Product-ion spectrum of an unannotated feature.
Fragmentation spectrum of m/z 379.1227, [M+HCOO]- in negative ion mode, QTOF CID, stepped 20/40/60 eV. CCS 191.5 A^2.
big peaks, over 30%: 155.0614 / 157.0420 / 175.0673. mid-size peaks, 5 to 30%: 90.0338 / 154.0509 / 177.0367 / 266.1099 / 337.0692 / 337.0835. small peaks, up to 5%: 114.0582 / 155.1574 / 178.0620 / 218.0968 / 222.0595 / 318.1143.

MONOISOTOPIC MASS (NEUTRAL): 334.1241
Which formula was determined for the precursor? C17H17F2N4O4-
From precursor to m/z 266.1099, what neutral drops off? CH4FNO4
What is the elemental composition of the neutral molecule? C16H16F2N4O2
Functional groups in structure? amide; benzene ring; pyrrolidine; pyrazole; aryl fluoride
Elucidated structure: Cc1c(C(=O)N2CC(F)CC2C(N)=O)cnn1-c1ccccc1F
